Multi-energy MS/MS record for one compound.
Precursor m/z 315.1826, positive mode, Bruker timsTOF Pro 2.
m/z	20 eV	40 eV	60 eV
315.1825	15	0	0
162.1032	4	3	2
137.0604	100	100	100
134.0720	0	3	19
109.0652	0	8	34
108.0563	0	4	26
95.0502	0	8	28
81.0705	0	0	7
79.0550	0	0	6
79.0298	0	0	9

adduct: [M+H]+
fragments: 137.0604 C8H9O2+; 134.0720 C7H8N3+; 109.0652 C7H9O+; 108.0563 C5H6N3+; 95.0502 C6H7O+
formula: C17H22N4O2
name: 2,4,5-trimethyl-N-[1-(pyrimidin-2-yl)piperidin-4-yl]furan-3-carboxamide
smiles: Cc1oc(C)c(C(=O)NC2CCN(c3ncccn3)CC2)c1C
